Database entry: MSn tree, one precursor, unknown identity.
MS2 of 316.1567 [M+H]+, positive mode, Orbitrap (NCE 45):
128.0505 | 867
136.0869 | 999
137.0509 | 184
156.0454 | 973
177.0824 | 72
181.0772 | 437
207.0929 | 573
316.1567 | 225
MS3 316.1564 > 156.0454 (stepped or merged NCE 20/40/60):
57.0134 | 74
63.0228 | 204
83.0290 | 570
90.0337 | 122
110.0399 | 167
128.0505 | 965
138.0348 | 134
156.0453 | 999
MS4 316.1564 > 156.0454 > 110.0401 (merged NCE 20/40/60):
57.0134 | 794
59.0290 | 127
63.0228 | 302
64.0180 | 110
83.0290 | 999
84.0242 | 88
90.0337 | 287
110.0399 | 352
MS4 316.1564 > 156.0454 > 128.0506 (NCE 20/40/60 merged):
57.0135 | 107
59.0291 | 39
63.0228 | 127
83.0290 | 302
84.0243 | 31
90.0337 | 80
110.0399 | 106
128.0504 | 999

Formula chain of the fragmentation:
C16H19FN5O+ -(C6H13FN4)-> C10H6NO+
1. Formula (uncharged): C16H18FN5O
2. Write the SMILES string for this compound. Cc1cnc(C(=O)N2CCN(c3ncncc3C)CC2)c(F)c1
